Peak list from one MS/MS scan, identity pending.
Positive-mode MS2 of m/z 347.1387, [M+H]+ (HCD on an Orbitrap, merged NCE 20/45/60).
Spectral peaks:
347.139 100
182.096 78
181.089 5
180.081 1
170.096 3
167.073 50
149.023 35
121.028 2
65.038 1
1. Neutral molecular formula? C21H18N2O3
2. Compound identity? N-{[2-(3-METHYLPHENYL)PYRIDIN-3-YL]METHYL}-2H-1,3-BENZODIOXOLE-5-CARBOXAMIDE
3. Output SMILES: Cc1cccc(-c2ncccc2CNC(=O)c2ccc3c(c2)OCO3)c1
